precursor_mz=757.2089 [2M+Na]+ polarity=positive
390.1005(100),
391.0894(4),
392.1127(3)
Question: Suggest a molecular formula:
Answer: C18H17N5O2S
Question: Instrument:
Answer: Bruker timsTOF Pro 2
Question: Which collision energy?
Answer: 20 eV
Question: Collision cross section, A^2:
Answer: 257.0
